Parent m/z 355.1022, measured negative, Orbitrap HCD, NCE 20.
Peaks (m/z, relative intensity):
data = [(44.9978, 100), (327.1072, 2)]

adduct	[M+HCOO]-
formula	C14H13F3N4O
smiles	c1cn(CC2CN(C(=O)c3ccc(C(F)(F)F)nc3)C2)cn1
